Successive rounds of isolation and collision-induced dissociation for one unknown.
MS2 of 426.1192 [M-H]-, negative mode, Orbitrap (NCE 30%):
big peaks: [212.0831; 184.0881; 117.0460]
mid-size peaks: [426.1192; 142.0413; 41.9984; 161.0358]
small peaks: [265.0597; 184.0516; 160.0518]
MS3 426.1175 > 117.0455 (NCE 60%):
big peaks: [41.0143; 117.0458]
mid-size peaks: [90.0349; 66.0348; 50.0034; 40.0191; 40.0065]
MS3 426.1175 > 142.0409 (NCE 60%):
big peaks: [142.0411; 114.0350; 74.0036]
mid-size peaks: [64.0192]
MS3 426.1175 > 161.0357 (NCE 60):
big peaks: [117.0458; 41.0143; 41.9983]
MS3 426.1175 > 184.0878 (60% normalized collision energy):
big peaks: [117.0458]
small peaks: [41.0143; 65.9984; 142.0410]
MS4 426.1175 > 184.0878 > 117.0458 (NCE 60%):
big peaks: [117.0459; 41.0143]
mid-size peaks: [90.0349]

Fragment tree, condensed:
C21H15F3N5O2- -(C14H10F3N3O2)-> C7H5N2-
C21H15F3N5O2- -(C13H11F3N2O2)-> C8H4N3-
C21H15F3N5O2- -(C10H5F3N2O2)-> C11H10N3- -(C4H5N)-> C7H5N2-
Formula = C21H16F3N5O2
Name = 3-(2-{3-[3-(TRIFLUOROMETHYL)PHENYL]-1,2,4-OXADIAZOL-5-YL}PYRROLIDINE-1-CARBONYL)-1H-INDAZOLE
Smiles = O=C(c1n[nH]c2ccccc12)N1CCCC1c1nc(-c2cccc(C(F)(F)F)c2)no1
